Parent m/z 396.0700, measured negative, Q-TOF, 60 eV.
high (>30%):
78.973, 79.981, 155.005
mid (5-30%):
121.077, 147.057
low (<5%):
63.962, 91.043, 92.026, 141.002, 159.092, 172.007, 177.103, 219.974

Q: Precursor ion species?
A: [M-H]-
Q: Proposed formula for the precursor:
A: C16H18N3O5S2-
Q: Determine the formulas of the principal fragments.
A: 155.005 C6H5NO2S-, 147.057 C8H7N2O-, 121.077 C7H9N2-, 79.981 H2NO2S-, 78.973 HNO2S-
Q: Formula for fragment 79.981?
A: H2NO2S-
Q: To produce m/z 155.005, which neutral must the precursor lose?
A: C10H13N2O3S
Q: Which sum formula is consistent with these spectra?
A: C16H19N3O5S2
Q: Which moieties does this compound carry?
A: amide, aniline nitrogen, sulfonamide, benzene ring
Q: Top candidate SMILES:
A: CCC(=O)Nc1cccc(NS(=O)(=O)c2cccc(S(N)(=O)=O)c2)c1C
